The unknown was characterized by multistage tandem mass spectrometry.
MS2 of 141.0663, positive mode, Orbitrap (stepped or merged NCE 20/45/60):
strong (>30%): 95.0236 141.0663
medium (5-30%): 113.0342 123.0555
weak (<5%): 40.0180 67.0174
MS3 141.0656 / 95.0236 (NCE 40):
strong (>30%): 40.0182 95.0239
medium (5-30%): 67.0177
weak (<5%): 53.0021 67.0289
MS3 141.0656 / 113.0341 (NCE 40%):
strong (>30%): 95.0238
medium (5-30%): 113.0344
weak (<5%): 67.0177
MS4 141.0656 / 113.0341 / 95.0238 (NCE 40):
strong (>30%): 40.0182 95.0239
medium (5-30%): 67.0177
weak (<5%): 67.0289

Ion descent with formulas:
C6H9N2O2+, minus C2H6O gives C4H3N2O+
C6H9N2O2+, minus C2H4 gives C4H5N2O2+, minus H2O gives C4H3N2O+
What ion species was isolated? [M+H]+. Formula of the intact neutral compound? C6H8N2O2. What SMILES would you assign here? CCn1ccc(C(=O)O)n1.
